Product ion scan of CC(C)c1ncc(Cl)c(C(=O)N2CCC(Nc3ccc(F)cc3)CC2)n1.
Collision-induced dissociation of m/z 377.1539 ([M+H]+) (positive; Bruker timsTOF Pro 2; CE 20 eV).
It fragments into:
266.106:100 377.155:90 84.081:18 212.060:13 294.082:8 155.038:4 254.107:2
CCS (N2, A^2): 182.3
